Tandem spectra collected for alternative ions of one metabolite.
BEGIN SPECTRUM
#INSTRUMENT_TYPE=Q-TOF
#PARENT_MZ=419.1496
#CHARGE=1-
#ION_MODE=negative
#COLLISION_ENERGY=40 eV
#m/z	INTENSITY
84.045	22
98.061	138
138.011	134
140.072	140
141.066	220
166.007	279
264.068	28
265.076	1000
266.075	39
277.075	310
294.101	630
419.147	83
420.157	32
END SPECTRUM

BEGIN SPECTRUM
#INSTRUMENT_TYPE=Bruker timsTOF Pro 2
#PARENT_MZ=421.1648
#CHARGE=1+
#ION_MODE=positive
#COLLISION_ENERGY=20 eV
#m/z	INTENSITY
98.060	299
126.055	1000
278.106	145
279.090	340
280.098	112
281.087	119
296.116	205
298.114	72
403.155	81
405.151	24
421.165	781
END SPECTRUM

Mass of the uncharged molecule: 420.1569 from 419.1496 as [M-H]-, 420.1575 from 421.1648 as [M+H]+.
Anyone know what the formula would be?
C20H25ClN4O4
MS2 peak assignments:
from the [M+H]+ precursor, 296.116 C14H19ClN3O2+; 279.090 C14H16ClN2O2+; 278.106 C14H17ClN3O+; 126.055 C6H8NO2+; 98.060 C5H8NO+
Output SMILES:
O=C(CN1CCCC1=O)NCC(NC(=O)CN1CCCC1=O)c1ccc(Cl)cc1
